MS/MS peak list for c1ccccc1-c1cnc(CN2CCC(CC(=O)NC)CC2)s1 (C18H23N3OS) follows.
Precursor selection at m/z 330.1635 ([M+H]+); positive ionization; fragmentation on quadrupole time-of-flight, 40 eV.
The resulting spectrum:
dominant (30-100%): m/z 169.1341 174.0377 126.0919
intermediate (5-30%): m/z 147.0274 140.1078 110.0973 134.0190 138.0922
minor (0-5%): m/z 96.0821 130.0659 140.0503
Collision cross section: 184.3
